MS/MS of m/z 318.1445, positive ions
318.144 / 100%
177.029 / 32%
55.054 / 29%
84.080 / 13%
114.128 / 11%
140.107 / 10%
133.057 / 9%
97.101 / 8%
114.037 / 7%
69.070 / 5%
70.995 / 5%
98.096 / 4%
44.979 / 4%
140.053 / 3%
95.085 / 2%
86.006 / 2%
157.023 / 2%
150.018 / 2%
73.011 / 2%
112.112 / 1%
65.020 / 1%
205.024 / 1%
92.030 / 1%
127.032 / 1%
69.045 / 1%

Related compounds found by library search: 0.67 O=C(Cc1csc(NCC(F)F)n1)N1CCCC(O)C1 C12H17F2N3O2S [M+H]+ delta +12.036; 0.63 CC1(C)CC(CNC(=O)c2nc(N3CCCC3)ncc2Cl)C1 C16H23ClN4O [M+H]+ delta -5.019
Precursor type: [M+H]+
Which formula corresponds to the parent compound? C14H21F2N3OS
Q: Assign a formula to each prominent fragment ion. 177.029 C6H7F2N2S+; 140.107 C8H14NO+; 114.128 C7H16N+; 98.096 C6H12N+; 97.101 C7H13+; 84.080 C5H10N+; 69.070 C5H9+; 55.054 C4H7+
Best-matching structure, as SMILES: CC1CCCN(C(=O)Cc2csc(NCC(F)F)n2)C1C
Best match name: 2-{2-[(2,2-difluoroethyl)amino]-1,3-thiazol-4-yl}-1-(2,3-dimethylpiperidin-1-yl)ethan-1-one
Instrument: Orbitrap ID-X, MSn scans merged into one pseudo-MS2
Collision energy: merged NCE 15/20/40/45/60
